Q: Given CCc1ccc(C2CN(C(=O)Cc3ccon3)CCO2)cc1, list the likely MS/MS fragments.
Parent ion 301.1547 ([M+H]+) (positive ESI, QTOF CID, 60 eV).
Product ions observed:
130.0653, 100
132.0808, 91
91.0543, 53
82.0293, 47
144.0810, 41
115.0544, 33
117.0701, 29
119.0731, 24
CCS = 173.3
